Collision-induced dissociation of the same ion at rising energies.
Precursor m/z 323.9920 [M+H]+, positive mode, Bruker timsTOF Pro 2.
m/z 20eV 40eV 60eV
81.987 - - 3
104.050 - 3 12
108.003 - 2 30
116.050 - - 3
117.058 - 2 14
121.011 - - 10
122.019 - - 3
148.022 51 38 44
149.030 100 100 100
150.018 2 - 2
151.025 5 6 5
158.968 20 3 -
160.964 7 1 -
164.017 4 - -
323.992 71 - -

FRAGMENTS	158.968 C6H4ClOS+, 149.030 C8H7NS+, 148.022 C8H6NS+, 108.003 C6H4S+
FORMULA	C14H10ClNO2S2
SMILES	c1cccc2sc(CS(=O)(=O)c3ccc(Cl)cc3)nc12
NAME	2-[(4-chlorobenzenesulfonyl)methyl]-1,3-benzothiazole
